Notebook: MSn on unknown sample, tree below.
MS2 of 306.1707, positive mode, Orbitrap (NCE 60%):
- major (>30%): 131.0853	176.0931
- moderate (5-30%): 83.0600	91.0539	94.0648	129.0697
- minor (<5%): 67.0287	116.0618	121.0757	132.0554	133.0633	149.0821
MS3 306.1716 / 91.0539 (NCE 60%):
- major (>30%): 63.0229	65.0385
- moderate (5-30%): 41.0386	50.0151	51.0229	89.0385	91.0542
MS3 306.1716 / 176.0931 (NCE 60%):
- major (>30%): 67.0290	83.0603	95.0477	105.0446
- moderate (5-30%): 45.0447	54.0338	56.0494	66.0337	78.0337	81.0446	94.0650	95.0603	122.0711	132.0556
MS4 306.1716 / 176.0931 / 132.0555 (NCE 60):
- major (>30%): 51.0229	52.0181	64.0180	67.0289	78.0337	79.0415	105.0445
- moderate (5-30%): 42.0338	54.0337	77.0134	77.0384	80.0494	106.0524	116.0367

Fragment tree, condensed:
C18H20N5+, minus C11H13N5 gives C7H7+
C18H20N5+, minus C10H10 gives C8H10N5+, minus CH4N2 gives C7H6N3+
{"adduct": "[M+H]+", "formula": "C18H19N5", "smiles": "c1ccc2c(c1)C(Nc1cc(-n3cc(C)cn3)ncn1)CCC2"}
